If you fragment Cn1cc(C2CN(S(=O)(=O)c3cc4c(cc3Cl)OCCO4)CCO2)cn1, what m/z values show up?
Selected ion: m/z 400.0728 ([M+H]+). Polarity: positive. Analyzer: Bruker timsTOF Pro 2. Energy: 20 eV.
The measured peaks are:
Big peaks (above 30% of base peak) | 166.098, 167.106, 400.073
Mid-size peaks (5-30%) | 83.060, 125.071, 232.968, 276.009
